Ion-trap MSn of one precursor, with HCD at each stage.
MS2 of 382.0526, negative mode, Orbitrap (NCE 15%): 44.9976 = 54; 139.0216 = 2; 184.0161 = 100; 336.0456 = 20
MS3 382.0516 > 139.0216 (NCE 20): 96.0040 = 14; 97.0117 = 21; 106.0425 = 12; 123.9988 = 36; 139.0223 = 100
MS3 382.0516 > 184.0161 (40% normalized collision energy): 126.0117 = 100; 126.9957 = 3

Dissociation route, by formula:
C17H17ClNO5S- -(C10H10ClNO4)-> C7H7OS-
C17H17ClNO5S- -(C9H10O3S)-> C8H7ClNO2-
1. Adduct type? [M+HCOO]-
2. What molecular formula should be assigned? C16H16ClNO3S
3. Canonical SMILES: CC(=O)c1ccc(CCNC(=O)COc2ccc(Cl)cc2)s1
